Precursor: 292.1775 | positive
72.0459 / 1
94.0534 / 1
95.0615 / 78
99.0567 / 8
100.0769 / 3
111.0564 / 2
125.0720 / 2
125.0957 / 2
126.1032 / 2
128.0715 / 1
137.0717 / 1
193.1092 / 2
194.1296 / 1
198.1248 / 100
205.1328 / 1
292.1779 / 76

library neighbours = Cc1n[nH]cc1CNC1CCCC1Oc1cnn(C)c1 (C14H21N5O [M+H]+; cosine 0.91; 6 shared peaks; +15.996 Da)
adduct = [M+H]+
neutral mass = 291.1695
formula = C14H21N5O2
rdbe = 7
smiles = Cc1c[nH]nc1CN(C)C1COCC1Oc1cnn(C)c1
instrument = Bruker timsTOF Pro 2
collision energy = stepped 20/40/60 eV
ccs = 169.4
